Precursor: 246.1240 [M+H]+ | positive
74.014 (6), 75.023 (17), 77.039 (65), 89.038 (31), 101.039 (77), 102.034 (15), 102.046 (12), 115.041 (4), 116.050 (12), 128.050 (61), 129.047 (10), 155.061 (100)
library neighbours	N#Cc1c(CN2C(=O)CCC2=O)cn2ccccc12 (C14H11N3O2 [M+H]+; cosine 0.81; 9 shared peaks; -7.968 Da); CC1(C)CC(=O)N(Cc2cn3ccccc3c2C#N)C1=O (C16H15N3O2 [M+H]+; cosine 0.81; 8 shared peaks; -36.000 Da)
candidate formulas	C5H17ClFN7O (0.0 ppm), C13H15N3O2 (+1.2 ppm), C8H18F3N3S (-2.6 ppm), C11H20NO3P (-5.5 ppm), C7H17F2N3O4 (-8.1 ppm); 10 CHNOPSFCl formulas within 10 ppm
formula	C13H15N3O2
fragments	155.061 C10H7N2+, 128.050 C9H6N+, 89.038 C7H5+, 77.039 C6H5+, 75.023 C6H3+, 74.014 C6H2+
diagnostic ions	77.039 = phenyl
smiles	c1cn(-c2cccc(CN)c2)nc1C(=O)OCC
instrument	Bruker timsTOF Pro 2
collision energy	60 eV
ccs	157.9
